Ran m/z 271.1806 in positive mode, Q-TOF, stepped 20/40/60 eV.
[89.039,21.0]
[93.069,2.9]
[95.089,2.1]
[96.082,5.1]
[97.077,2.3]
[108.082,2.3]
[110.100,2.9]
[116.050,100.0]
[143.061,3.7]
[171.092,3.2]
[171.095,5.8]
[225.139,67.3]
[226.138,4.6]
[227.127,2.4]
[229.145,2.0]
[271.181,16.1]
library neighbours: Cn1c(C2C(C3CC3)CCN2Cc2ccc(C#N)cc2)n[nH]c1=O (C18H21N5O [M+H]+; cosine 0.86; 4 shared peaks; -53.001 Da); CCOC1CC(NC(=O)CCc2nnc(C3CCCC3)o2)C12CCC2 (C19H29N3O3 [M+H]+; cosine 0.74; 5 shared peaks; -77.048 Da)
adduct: [M+H-H2O]+
formula: C17H24N2O2
groups: alcohol; secondary amine; nitrile; benzene ring
smiles: CCOC1CC(O)(CNCc2ccc(C#N)cc2)C1(C)C
name: 4-({[(3-ethoxy-1-hydroxy-2,2-dimethylcyclobutyl)methyl]amino}methyl)benzonitrile
